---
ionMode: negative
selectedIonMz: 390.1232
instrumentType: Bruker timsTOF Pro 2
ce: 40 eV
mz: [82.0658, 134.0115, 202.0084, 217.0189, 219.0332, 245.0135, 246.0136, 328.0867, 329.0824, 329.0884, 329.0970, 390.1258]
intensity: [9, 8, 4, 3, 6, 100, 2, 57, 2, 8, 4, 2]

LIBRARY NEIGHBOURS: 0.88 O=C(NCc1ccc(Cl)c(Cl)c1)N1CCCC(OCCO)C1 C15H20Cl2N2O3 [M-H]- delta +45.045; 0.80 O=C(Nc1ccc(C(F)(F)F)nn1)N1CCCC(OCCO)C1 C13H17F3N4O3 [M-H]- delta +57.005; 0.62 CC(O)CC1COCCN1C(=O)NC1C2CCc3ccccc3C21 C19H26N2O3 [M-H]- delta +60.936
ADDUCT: [M-H]-
FORMULA: C19H22ClN3O4
FRAGMENTS: 328.0867 C17H15ClN3O2-, 245.0135 C12H6ClN2O2-, 219.0332 C11H8ClN2O-, 202.0084 C11H5ClNO-, 82.0658 C5H8N-
GROUPS: alcohol; urea; benzene ring; pyridine; piperidine; aryl chloride
SMILES: O=C(Nc1ccnc(Oc2ccccc2Cl)c1)N1CCCC(OCCO)C1
NAME: N-[2-(2-chlorophenoxy)pyridin-4-yl]-3-(2-hydroxyethoxy)piperidine-1-carboxamide
